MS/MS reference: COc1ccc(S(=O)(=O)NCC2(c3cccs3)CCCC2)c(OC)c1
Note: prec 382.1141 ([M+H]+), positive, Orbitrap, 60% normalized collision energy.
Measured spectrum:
Tall [30-100%]: 97.0103 [C5H5S+]. Medium [5-30%]: 81.0695 [C6H9+] / 95.0488 [C6H7O+] / 109.0645 [C7H9O+] / 122.0360 [C7H6O2+] / 125.0595 [C7H9O2+] / 153.0545. Short [0-5%]: 79.0539 [C6H7+] / 94.0410 [C6H6O+] / 201.0219 [C8H9O4S+].
